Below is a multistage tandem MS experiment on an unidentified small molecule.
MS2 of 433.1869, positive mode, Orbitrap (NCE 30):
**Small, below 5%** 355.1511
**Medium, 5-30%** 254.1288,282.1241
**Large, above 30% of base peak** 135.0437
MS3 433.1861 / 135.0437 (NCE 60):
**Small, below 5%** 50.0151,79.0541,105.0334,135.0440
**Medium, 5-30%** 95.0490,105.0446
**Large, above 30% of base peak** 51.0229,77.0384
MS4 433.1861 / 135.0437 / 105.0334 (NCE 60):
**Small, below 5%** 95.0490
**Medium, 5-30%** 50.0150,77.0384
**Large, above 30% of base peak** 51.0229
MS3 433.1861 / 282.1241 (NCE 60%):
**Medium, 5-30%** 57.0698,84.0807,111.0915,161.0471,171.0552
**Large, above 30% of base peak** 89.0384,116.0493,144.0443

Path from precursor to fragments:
C24H25N4O4+, minus C16H18N4O2 gives C8H7O2+, minus CH2O gives C7H5O+
C24H25N4O4+, minus C8H9NO2 gives C16H16N3O2+
1. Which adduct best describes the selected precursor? [M+H]+
2. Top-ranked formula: C24H24N4O4
3. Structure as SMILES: CC(C)Cc1nnc(-c2cc3ccccc3n2CC(=O)NCc2ccc3c(c2)OCO3)o1
